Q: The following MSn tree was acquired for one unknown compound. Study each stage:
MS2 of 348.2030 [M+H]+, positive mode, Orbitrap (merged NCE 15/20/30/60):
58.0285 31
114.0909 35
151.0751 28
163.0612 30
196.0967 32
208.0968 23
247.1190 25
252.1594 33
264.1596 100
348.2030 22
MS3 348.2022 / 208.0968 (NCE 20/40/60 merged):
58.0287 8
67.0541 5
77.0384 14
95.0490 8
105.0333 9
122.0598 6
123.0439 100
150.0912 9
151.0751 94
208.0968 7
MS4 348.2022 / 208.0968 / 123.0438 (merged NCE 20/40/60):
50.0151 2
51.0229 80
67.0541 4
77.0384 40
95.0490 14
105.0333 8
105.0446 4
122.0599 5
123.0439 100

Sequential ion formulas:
C17H26N5O3+, minus C6H12N4 gives C11H14NO3+
formula	C17H25N5O3
smiles	c1cc(OCC(=O)NC(C)(C)C)c(OCC)cc1CNc1ncn[nH]1
